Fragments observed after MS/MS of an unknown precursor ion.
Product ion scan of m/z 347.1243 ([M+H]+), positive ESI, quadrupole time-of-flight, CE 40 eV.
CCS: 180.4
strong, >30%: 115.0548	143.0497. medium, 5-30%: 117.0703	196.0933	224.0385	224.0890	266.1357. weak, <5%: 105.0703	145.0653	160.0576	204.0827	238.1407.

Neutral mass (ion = [M+H]+): 347.1243 - 1.0073 = 346.1170 Da.
90 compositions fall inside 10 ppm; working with C15H20F2N2O3S (+2.2 ppm; RDBE 6).
MS2 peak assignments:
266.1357 C15H18F2NO+, loss of H3NO2S
238.1407 C14H18F2N+, loss of CH3NO3S
224.0890 C12H12F2NO+, loss of C3H9NO2S
224.0385 C10H10NO3S+, loss of C5H11F2N
196.0933 C11H12F2N+, loss of C4H9NO3S
145.0653 C10H9O+, loss of C5H12F2N2O2S
143.0497 C10H7O+, loss of C5H14F2N2O2S
117.0703 C9H9+, loss of C6H12F2N2O3S
115.0548 C9H7+, loss of C6H14F2N2O3S
Formula C15H20F2N2O3S - structure CCCN(CC(F)F)C(=O)c1cc2c(c(S(N)(=O)=O)c1)CCC2.
